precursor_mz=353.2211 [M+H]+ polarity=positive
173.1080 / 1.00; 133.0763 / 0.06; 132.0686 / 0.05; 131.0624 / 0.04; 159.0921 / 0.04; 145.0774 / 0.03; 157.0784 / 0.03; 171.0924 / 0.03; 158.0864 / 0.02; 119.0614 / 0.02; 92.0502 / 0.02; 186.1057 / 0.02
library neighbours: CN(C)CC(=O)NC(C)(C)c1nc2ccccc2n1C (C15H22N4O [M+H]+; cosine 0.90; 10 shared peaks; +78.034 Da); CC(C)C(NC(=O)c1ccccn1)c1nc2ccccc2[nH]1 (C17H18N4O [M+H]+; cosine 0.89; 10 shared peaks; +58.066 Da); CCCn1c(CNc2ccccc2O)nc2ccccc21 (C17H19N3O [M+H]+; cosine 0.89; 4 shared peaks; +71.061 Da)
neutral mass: 352.2124
formula: C18H24N8
fragments: 173.1080 C11H13N2+; 159.0921 C10H11N2+
name: 3-methyl-1,5-bis[(1-methyl-1H-1,2,3-triazol-5-yl)methyl]-2,3,4,5-tetrahydro-1H-1,5-benzodiazepine
smiles: CC1CN(Cc2cnnn2C)c2ccccc2N(Cc2cnnn2C)C1
instrument: Bruker timsTOF Pro 2
collision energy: 60 eV
